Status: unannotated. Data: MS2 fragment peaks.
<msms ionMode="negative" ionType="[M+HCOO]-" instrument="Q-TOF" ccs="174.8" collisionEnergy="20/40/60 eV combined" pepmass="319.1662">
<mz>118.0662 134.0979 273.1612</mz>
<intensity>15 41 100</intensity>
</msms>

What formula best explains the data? C16H22N2O2. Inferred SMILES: CC(C)C(C(=O)NC1CC2CCC1O2)c1cccnc1.
